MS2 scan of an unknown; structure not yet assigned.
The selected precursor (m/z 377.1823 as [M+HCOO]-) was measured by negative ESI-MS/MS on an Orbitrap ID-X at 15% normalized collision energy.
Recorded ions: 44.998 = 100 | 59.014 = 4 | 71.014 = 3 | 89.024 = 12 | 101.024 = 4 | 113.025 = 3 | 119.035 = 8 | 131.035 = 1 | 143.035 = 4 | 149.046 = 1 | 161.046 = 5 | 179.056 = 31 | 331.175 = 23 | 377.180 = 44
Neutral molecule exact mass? 332.1835. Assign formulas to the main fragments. 331.175 C16H27O7-, 179.056 C6H11O6-, 44.998 CHO2-. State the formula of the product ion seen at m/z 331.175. C16H27O7-. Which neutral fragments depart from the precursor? CH2O2 (formic acid from the adduct) to 331.175. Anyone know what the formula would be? C16H28O7. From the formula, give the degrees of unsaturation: 3. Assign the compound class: Lipids and lipid-like molecules > Prenol lipids > Terpene glycosides. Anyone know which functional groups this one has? alcohol, glycoside. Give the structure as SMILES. CC(C)C1=CCC(C)(O)C(OC2OC(CO)C(O)C(O)C2O)C1.
